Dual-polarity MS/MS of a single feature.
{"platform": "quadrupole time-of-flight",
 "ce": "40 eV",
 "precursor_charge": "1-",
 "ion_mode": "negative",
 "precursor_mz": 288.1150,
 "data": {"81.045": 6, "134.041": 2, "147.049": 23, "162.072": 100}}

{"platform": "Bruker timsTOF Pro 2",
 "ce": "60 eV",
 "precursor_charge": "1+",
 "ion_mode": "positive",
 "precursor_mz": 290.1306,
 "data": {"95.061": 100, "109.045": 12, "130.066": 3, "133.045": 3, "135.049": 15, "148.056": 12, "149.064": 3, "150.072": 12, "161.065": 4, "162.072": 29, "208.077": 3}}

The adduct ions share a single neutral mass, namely 289.1223 from 288.1150 as [M-H]-; 289.1233 from 290.1306 as [M+H]+.
formula	C15H16FN3O2
fragments	from the [M-H]- precursor, 162.072 C10H9FN-, 147.049 C9H6FN-, 81.045 C4H5N2-
smiles	Cn1ccnc1CN1CC(C(=O)O)Cc2cc(F)ccc21
